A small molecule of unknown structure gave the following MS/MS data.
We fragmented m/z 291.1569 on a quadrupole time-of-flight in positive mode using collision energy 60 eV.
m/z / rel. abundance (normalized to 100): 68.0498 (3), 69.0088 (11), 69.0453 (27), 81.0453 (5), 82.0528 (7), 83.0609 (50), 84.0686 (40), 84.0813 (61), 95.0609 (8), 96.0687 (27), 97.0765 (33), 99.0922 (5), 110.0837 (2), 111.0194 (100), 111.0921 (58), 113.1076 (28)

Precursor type [M+H]+; M(neutral) = 291.1569 - 1.0073 = 290.1496 Da.
22 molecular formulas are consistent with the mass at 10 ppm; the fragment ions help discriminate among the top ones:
C13H18N6O2 +1.7 ppm, 100%
C10H19FN6O3 -2.2 ppm, 100%
C13H26N2OS2 +3.3 ppm, 100%
C11H23N4O3P -4.0 ppm, 100%
C10H22N6O2S -9.9 ppm, 100%
Parsimony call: C13H18N6O2 (+1.7 ppm, RDBE 8) beats C10H19FN6O3, which covers the fragments equally but needs more heteroatom kinds.
What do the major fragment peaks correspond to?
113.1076 C6H13N2+, loss of C7H6N4O2
111.0921 C6H11N2+, loss of C7H8N4O2
111.0194 C4H3N2O2+, loss of C9H16N4
97.0765 C5H9N2+, loss of C8H10N4O2
96.0687 C5H8N2+, loss of C8H11N4O2
84.0813 C5H10N+, loss of C8H9N5O2
84.0686 C4H8N2+, loss of C9H11N4O2
83.0609 C4H7N2+, loss of C9H12N4O2
69.0453 C3H5N2+, loss of C10H14N4O2
Putative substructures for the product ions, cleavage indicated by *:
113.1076 *C1CN(*)CCN1CC
111.0921 *C1CN(*)CCN1CC
111.0194 *C(=O)Nc1ccon1
97.0765 *CC(*)c1ncc[nH]1
The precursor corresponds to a C13H18N6O2 species with structure CCN1CCN(C(=O)Nc2ccon2)CC1c1ncc[nH]1.
